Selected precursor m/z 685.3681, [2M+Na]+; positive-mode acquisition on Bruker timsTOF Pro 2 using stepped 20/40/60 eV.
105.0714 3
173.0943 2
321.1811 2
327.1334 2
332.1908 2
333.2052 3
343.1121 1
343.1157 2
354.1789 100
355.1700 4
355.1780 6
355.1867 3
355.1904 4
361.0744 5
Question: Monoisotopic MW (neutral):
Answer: 331.1896
Question: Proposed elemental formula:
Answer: C18H25N3O3
Question: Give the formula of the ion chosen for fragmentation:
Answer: C36H50N6NaO6+
Question: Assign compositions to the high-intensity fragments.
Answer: 354.1789 C18H25N3NaO3+
Question: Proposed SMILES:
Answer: CN1CC(C(=O)NC(CN2CCOCC2)c2ccccc2)CC1=O
